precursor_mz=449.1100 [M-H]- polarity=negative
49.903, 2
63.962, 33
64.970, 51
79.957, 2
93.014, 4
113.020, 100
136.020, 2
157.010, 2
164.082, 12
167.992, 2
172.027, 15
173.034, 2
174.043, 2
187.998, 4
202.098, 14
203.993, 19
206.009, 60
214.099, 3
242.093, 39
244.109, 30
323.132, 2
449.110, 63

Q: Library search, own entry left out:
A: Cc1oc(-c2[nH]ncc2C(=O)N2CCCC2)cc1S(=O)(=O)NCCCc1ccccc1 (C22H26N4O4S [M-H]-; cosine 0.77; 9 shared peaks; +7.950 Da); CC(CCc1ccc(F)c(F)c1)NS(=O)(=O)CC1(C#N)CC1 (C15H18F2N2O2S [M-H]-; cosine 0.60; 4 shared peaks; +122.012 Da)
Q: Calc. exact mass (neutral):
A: 450.1173
Q: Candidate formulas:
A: C11H24Cl2F4N6O4 (+0.1 ppm), C20H20F2N4O4S (-0.1 ppm), C10H24ClF4N6O5P (+0.5 ppm), C15H26ClF6O4P (+2.5 ppm), C17H26F4O5S2 (+3.3 ppm); 160 CHNOPSFCl formulas within 5 ppm
Q: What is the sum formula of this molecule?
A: C20H20F2N4O4S
Q: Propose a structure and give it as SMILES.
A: c1(-c2cc(S(=O)(=O)NCc3cc(F)ccc3F)c(C)o2)[nH]ncc1C(=O)N1CCCC1
Q: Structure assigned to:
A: N-[(2,5-DIFLUOROPHENYL)METHYL]-2-METHYL-5-[4-(PYRROLIDINE-1-CARBONYL)-1H-PYRAZOL-5-YL]FURAN-3-SULFONAMIDE
Q: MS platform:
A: Orbitrap ID-X
Q: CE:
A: stepped or merged NCE 20/45/60
